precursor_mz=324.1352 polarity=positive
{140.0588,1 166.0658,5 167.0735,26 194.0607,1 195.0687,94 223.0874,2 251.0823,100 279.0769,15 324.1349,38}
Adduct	[M+H]+
Neutral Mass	323.1270
Formula	C18H17N3O3
Smiles	CN(C)C(=O)CNC(=O)c1cc(-c2ccco2)nc2ccccc12
Instrument	Bruker timsTOF Pro 2
Collision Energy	20/40/60 eV combined
Ccs	179.8
